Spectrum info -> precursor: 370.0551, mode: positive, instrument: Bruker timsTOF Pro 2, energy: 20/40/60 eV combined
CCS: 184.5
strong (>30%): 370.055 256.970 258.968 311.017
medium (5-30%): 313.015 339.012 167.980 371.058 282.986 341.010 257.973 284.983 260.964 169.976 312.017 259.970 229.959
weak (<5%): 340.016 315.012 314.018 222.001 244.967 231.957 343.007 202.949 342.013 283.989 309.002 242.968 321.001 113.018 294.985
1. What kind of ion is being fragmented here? [M+H]+
2. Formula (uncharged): C16H17Cl2N3OS
3. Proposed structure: CNC(=O)C1CCN(c2nc(-c3cccc(Cl)c3Cl)cs2)CC1
4. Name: 1-[4-(2,3-dichlorophenyl)-1,3-thiazol-2-yl]-N-methylpiperidine-4-carboxamide
